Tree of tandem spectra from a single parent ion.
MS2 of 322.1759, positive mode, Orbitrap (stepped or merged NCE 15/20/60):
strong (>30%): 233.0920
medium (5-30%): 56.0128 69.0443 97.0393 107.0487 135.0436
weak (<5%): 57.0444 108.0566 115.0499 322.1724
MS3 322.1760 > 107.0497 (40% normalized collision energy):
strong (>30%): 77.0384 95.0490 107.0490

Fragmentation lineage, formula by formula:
C16H24N3O4+ -(C9H17N3O3)-> C7H7O+
- Give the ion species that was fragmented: [M+H]+
- Formula: C16H23N3O4
- In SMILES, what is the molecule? COc1cc(CNC(C)(C)CO)ccc1OCc1nc(C)no1
